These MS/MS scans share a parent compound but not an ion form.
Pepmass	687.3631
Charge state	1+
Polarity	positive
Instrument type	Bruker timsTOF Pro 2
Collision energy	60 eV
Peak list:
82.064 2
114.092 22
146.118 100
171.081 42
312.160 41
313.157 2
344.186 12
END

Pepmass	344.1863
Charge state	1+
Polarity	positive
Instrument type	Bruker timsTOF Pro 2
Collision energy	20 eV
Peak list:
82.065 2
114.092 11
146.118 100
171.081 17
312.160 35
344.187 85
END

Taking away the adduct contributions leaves 343.1779 from 687.3631 as [2M+H]+; 343.1790 from 344.1863 as [M+H]+.
{"formula": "C20H25NO4", "fragments": "from the [2M+H]+ precursor, 344.186 C20H26NO4+; 312.160 C19H22NO3+; 171.081 C12H11O+; 146.118 C7H16NO2+; 114.092 C6H12NO+", "smiles": "COCC1CC(OC)CN1C(=O)Cc1cccc2ccc(OC)cc12"}
